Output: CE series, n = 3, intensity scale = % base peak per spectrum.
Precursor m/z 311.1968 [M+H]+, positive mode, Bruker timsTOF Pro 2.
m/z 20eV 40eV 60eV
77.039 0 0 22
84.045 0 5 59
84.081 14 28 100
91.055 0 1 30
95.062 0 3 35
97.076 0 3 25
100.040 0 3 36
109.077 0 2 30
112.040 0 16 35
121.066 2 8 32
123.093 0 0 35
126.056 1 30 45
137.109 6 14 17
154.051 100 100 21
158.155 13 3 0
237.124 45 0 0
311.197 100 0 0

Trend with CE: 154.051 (C7H8NO3+) dominant early, 84.081 (C5H10N+) dominant late.
FRAGMENTS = 237.124 C12H17N2O3+; 158.155 C9H20NO+; 154.051 C7H8NO3+; 137.109 C8H13N2+; 126.056 C6H8NO2+; 123.093 C7H11N2+; 121.066 C8H9O+; 112.040 C5H6NO2+
FORMULA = C16H26N2O4
SMILES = O(CC(C)C)C1CCN(C(=O)CCN2C(=O)CCC2=O)CC1
